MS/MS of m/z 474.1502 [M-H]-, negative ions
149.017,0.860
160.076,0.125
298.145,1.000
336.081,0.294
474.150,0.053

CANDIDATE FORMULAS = C15H30FN5O7S2 (+0.9 ppm), C26H25N3O4S (+1.9 ppm), C21H26ClN7O2S (+3.7 ppm), C13H27F2N9O4S2 (-4.4 ppm); 143 CHNOPSFCl formulas within 5 ppm
FORMULA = C26H25N3O4S
PRECURSOR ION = C26H24N3O4S-
RDBE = 16
SMILES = COc1ccc(C2C(C(=O)Nc3nc4ccccc4s3)=C(C)NC3=C2C(=O)CCC3)c(OC)c1
NAME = N-(1,3-BENZOTHIAZOL-2-YL)-4-(2,4-DIMETHOXYPHENYL)-2-METHYL-5-OXO-1,4,5,6,7,8-HEXAHYDROQUINOLINE-3-CARBOXAMIDE
INSTRUMENT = Orbitrap ID-X
COLLISION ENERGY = NCE 20%
